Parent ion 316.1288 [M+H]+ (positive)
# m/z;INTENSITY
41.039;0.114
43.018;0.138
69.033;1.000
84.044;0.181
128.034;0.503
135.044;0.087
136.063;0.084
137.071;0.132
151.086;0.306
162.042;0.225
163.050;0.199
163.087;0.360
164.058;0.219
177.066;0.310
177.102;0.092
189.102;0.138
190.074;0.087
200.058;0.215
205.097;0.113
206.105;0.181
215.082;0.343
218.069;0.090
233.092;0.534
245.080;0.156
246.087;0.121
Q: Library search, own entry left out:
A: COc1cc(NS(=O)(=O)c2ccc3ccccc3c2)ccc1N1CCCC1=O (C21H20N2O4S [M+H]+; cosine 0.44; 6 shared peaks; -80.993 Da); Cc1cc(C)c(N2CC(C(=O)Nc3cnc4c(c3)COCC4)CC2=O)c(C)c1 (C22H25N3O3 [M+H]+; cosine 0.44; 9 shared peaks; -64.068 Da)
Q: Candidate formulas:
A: C16H17N3O4 (-1.2 ppm), C8H19ClFN7O3 (-2.1 ppm), C9H23ClN5O3P (-3.7 ppm), C11H20F3N3O2S (-4.2 ppm); 22 CHNOPSFCl formulas within 5 ppm
Q: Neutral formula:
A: C16H17N3O4
Q: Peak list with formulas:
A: 233.092 C12H13N2O3+; 163.087 C9H11N2O+; 69.033 C4H5O+
Q: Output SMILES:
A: COc1cc(NC(=O)c2cc(C)on2)ccc1N1CCCC1=O
Q: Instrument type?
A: Orbitrap ID-X
Q: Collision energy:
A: 60% (normalized)
